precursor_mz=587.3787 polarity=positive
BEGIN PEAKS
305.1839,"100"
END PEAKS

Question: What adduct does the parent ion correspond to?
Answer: [2M+Na]+
Question: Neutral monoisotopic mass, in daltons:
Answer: 282.1943
Question: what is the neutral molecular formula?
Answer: C15H26N2O3
Question: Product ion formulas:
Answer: 305.1839 C15H26N2NaO3+
Question: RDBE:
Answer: 4
Question: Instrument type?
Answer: Bruker timsTOF Pro 2
Question: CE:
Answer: 40 eV
Question: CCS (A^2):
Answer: 253.4
